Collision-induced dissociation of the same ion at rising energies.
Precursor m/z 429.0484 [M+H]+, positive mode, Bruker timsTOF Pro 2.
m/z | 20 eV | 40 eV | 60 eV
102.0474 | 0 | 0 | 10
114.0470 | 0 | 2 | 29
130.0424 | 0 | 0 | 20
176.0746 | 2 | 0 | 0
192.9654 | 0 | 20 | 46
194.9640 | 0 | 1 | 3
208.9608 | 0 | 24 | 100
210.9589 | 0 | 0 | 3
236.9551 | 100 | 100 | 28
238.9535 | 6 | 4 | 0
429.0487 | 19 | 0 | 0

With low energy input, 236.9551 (C10H6BrO2+) is the prominent product ion; with high energy input, 208.9608 (C9H6BrO+) is.
Fragments	236.9551 C10H6BrO2+; 208.9608 C9H6BrO+; 192.9654 C9H6Br+; 130.0424 C9H6O+; 114.0470 C9H6+
Formula	C17H21BrN2O4S
Smiles	CCS(=O)(=O)N1CCC(NC(=O)C2=Cc3cc(Br)ccc3OC2)CC1
